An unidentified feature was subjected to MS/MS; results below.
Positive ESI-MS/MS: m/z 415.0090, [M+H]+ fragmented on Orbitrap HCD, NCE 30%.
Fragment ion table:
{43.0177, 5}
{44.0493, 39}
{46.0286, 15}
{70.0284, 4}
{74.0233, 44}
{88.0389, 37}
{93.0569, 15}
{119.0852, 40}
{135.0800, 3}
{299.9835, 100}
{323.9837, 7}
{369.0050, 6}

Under [M+H]+, neutral M equals 415.0090 - 1.0073 = 414.0017 Da.
The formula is C16H13BrF2N2O4 (-2.3 ppm, RDBE 10).
Formulas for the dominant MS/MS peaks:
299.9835 C12H9BrF2NO+, loss of C4H5NO3
88.0389 C3H6NO2+, loss of C13H8BrF2NO2
74.0233 C2H4NO2+, loss of C14H10BrF2NO2
46.0286 CH4NO+, loss of C15H10BrF2NO3
44.0493 C2H6N+, loss of C14H8BrF2NO4
Final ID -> NC(CC(=O)Nc1ccc(Oc2cc(F)c(F)cc2Br)cc1)C(=O)O | C16H13BrF2N2O4
